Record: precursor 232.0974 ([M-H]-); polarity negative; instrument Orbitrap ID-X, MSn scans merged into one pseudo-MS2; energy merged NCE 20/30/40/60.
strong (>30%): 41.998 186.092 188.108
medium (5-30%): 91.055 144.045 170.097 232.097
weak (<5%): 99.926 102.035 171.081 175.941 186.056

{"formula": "C13H15NO3", "diagnostic_ions": "41.998 = cyanate", "class": "Organic acids and derivatives > Carboxylic acids and derivatives", "np_class": "Alkaloids / Pseudoalkaloids", "groups": "carboxylic acid, lactam, benzene ring", "smiles": "CC(C)C(C(=O)O)N1Cc2ccccc2C1=O", "name": "(2R)-3-methyl-2-(1-oxo-2,3-dihydro-1H-isoindol-2-yl)butanoic acid", "reported_from": "Hericium erinaceus"}
